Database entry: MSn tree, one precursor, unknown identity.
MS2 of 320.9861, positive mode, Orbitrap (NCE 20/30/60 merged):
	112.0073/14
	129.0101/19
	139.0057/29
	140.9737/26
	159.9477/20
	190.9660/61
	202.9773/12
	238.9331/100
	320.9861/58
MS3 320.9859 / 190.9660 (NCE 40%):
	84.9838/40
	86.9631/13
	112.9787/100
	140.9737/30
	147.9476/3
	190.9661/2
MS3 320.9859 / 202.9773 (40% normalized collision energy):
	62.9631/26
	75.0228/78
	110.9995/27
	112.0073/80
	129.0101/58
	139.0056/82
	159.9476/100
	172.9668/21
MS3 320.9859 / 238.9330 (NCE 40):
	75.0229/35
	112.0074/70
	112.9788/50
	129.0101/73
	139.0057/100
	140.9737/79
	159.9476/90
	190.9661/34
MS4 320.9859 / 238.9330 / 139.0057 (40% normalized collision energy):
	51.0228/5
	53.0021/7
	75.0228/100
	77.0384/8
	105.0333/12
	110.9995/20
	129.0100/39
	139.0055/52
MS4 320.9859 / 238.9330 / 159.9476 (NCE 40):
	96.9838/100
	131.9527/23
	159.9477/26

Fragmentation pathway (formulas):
C11H11Cl2N2O3S+, minus C4H6N2 gives C7H5Cl2O3S+, minus CH3O2S gives C6H2Cl2O+
Question: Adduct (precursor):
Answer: [M+H]+
Question: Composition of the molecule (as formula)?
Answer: C11H10Cl2N2O3S
Question: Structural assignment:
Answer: COc1c(S(=O)(=O)n2cnc(C)c2)ccc(Cl)c1Cl
